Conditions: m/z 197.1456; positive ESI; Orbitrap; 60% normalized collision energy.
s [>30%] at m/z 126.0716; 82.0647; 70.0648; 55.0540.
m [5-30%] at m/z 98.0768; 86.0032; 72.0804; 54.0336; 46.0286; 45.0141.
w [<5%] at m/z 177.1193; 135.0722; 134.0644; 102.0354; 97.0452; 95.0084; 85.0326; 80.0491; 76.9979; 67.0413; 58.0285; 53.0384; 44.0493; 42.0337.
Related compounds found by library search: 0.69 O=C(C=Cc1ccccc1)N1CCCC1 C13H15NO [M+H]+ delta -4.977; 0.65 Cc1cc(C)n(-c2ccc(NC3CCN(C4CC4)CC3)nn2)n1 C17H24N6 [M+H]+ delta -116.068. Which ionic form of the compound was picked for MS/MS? [M+H-H2O]+. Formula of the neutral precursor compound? C9H19BN2O3. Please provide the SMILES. N1(C(=O)C(N)C(C)C)CCCC1B(O)O. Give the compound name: Talabostat.
